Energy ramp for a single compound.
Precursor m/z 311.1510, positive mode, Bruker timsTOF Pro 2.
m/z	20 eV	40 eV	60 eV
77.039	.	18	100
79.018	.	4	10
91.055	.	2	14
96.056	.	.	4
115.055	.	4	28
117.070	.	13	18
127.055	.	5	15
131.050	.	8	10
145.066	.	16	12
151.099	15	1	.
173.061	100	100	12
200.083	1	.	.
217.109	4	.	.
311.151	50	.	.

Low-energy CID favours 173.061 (C11H9O2+), whereas high-energy CID favours 77.039 (C6H5+).
1. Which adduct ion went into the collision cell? [M+H]+
2. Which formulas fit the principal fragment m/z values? 173.061 C11H9O2+; 151.099 C7H11N4+; 145.066 C10H9O+; 127.055 C10H7+; 117.070 C9H9+; 115.055 C9H7+; 77.039 C6H5+
3. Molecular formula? C17H18N4O2
4. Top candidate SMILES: c1ccccc1Oc1ccc(CNC2CCc3ncnn3C2)o1
5. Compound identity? N-[(5-phenoxyfuran-2-yl)methyl]-5H,6H,7H,8H-[1,2,4]triazolo[1,5-a]pyridin-6-amine
